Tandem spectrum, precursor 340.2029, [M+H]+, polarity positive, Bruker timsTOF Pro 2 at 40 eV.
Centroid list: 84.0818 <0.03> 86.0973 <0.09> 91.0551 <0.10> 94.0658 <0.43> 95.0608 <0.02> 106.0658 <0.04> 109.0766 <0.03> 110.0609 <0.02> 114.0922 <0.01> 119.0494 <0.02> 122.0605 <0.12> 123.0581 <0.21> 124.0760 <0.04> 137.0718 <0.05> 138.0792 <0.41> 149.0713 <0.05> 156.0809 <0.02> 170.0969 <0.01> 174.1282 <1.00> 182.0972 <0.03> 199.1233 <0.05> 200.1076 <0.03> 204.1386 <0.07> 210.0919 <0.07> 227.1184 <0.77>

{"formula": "C20H25N3O2", "smiles": "c1(CNC(C(=O)N2CCCCC2)c2ccccc2)ccn(C)c(=O)c1"}
